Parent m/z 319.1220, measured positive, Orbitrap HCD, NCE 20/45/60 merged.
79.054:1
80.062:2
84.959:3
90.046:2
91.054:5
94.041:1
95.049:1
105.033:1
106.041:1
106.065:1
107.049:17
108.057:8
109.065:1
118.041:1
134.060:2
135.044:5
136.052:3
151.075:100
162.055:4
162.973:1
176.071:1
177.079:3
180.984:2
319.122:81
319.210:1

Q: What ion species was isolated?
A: [M+H]+
Q: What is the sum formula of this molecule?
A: C15H18N4O2S
Q: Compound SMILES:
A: COc1ccc(Cc2nn3c(C(C)C)nnc3s2)cc1OC
Q: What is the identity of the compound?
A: 6-(3,4-dimethoxybenzyl)-3-isopropyl[1,2,4]triazolo[3,4-b][1,3,4]thiadiazole
